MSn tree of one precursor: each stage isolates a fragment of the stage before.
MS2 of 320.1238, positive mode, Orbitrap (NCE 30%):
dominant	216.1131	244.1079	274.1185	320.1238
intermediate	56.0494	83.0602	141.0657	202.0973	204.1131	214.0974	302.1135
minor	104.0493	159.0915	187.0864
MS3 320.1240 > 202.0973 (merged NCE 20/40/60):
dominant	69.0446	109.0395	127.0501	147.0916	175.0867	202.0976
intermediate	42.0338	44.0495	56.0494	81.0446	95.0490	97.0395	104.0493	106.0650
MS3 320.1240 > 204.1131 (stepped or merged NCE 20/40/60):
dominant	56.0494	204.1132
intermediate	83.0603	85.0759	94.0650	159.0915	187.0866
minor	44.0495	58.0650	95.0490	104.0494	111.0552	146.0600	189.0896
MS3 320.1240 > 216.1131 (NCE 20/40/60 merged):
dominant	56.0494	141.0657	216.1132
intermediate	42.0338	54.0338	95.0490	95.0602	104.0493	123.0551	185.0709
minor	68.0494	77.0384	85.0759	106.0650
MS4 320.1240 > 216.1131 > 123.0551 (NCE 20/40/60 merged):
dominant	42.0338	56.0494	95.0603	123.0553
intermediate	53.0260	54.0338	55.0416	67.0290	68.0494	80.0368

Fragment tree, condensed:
C15H18N3O5+ -(C4H6O4)-> C11H12N3O+
C15H18N3O5+ -(C4H4O4)-> C11H14N3O+
C15H18N3O5+ -(C3H4O4)-> C12H14N3O+
ADDUCT	[M+H]+
FORMULA	C15H17N3O5
SMILES	O=C(COCC(=O)O)Nc1c(C)n(C)n(-c2ccccc2)c1=O
